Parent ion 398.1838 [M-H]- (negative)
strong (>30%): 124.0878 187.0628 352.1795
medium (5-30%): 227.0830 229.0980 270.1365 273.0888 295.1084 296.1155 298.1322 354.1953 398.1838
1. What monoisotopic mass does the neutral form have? 399.1907
2. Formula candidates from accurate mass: C20H25N5O4 (+1.1 ppm), C12H29N7O6S (+2.7 ppm), C17H31F2NO5S (+4.9 ppm), C18H24F3N5O2 (+7.2 ppm); 78 CHNOPSFCl formulas within 10 ppm
3. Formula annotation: C20H25N5O4
4. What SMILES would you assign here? CC(C)(C)n1cnc(C(=O)Nc2cccc(C(=O)N3CCCCC3C(=O)O)c2)n1
5. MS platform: Bruker timsTOF Pro 2
6. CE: 40 eV
7. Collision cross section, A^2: 193.7
